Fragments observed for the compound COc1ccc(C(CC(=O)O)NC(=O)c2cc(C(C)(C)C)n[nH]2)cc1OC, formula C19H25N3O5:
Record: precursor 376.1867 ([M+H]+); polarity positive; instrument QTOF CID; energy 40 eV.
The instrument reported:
105.0702 : 2.0, 124.0524 : 4.7, 139.0762 : 59.8, 150.0691 : 2.9, 151.0872 : 80.0, 165.0921 : 9.2, 167.0708 : 100.0, 168.1141 : 5.9, 191.0702 : 2.0, 209.0818 : 15.6
